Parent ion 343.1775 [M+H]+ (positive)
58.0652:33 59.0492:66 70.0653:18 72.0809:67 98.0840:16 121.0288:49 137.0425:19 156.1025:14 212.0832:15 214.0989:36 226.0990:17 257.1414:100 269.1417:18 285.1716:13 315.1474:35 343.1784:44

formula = C18H22N4O3
precursor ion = C18H23N4O3+
fragments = 257.1414 C14H17N4O+; 72.0809 C4H10N+; 59.0492 C3H7O+
smiles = CCOCC(=O)N1CCN(c2cc(=O)[nH]nc2-c2ccccc2)CC1
instrument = Orbitrap ID-X
collision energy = 45% (normalized)
